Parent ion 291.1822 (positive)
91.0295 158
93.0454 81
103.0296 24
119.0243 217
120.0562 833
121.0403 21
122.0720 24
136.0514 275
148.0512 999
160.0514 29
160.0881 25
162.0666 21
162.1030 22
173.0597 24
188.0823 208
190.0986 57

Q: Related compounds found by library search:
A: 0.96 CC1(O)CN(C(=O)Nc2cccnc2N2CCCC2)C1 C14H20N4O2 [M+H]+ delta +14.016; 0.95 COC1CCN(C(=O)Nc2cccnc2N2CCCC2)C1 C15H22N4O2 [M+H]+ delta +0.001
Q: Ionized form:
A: [M+H]+
Q: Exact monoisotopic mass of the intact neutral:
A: 290.1743
Q: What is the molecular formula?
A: C15H22N4O2
Q: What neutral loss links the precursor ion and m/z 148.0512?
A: C8H17NO
Q: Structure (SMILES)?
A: O=C(Nc1cccnc1N1CCCC1)N1CCCC1CO
Q: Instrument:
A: Bruker timsTOF Pro 2
Q: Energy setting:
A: 60 eV
Q: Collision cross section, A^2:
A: 167.7
